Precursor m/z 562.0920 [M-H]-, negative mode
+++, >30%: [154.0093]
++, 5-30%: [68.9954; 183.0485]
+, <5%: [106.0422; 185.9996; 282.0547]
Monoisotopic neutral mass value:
563.1001
Anyone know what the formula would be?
C25H20F7NO4S
Molecular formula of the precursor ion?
C25H19F7NO4S-
Which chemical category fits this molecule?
Benzene and substituted derivatives / Biphenyls and derivatives
Which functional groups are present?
amide; sulfone; alcohol; benzene ring; trifluoromethyl; aryl fluoride
Structure, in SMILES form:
CCS(=O)(=O)c1ccc(CC(=O)Nc2ccc(-c3ccc(C(O)(C(F)(F)F)C(F)(F)F)cc3F)cc2)cc1
Which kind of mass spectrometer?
Orbitrap ID-X
CE:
NCE 60
